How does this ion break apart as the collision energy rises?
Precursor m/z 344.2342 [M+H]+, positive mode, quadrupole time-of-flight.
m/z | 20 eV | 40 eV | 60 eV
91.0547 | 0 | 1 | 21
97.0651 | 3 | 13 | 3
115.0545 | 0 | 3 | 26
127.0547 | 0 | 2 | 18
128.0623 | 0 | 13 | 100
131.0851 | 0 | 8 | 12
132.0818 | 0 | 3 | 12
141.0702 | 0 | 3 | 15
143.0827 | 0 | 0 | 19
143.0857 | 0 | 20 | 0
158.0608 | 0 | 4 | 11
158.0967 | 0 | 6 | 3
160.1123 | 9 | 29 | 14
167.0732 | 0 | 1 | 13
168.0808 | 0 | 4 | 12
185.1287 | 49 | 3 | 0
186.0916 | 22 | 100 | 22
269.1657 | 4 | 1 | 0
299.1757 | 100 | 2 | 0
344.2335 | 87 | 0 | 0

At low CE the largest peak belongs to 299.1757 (C18H23N2O2+); by high CE, 128.0623 (C10H8+) is largest.
Assign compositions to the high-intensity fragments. 299.1757 C18H23N2O2+, 186.0916 C12H12NO+, 185.1287 C9H17N2O2+, 168.0808 C12H10N+, 167.0732 C12H9N+, 160.1123 C11H14N+, 158.0608 C10H8NO+, 143.0857 C11H11+. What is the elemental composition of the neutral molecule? C20H29N3O2. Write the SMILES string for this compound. CN(C)C1(CNC(=O)N2CCC=C(c3ccccc3)C2)CCOCC1.
